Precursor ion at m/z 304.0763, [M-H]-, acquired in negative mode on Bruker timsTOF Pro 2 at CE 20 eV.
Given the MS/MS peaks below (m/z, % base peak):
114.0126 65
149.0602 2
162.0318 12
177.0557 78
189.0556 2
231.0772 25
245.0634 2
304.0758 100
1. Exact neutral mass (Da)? 305.0834
2. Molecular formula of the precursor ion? C14H14N3O3S-
3. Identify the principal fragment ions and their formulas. 177.0557 C10H9O3-, 114.0126 C3H4N3S-
4. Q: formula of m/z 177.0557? C10H9O3-
5. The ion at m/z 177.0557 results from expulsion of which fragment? C4H5N3S
6. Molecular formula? C14H15N3O3S
7. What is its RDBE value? 9
8. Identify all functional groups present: amide; methoxy; benzene ring
9. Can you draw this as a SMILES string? COc1ccc2c(c1)CC(C(=O)Nc1nc(C)ns1)CO2
